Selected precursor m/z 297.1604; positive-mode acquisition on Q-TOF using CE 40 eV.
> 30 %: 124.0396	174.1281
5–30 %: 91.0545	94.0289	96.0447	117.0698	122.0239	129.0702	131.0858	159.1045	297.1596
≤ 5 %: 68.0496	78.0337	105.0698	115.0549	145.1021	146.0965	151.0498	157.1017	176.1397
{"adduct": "[M+H]+", "precursor_ion": "C18H21N2O2+", "formula": "C18H20N2O2", "smiles": "CC1(c2ccccc2)CCCN(C(=O)c2cncc(O)c2)C1"}
